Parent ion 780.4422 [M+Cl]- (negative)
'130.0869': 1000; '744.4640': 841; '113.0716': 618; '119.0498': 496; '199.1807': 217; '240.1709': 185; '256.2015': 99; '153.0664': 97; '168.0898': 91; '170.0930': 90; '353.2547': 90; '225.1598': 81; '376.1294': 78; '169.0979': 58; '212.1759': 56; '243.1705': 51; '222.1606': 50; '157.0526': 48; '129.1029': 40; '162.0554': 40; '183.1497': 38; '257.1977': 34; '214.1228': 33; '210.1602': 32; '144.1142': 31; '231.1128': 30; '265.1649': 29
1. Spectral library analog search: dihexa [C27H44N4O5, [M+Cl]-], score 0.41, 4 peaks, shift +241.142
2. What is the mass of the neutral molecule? 745.4738
3. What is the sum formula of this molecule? C38H63N7O8
4. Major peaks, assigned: 744.4640 C38H62N7O8-; 243.1705 C12H23N2O3-; 212.1759 C11H22N3O-; 199.1807 C11H23N2O-; 169.0979 C8H13N2O2-; 130.0869 C6H12NO2-; 119.0498 C8H7O-; 113.0716 C5H9N2O-
5. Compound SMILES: CCC(C)C(NC(=O)C(Cc1ccc(O)cc1)NC(=O)C1CCCN1C(=O)C(NC(=O)C(N)CCCCN)C(C)CC)C(=O)NC(CC(C)C)C(=O)O
6. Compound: Neuromedin N
7. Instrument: Orbitrap ID-X
8. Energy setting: stepped or merged NCE 15/20/60
